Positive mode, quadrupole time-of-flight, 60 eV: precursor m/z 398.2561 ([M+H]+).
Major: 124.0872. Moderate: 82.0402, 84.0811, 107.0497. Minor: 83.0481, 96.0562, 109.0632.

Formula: C22H31N5O2
Smiles: CCCOc1ccc(CNC(=O)N2CCCCC2c2nnc3n2CCCC3)cc1
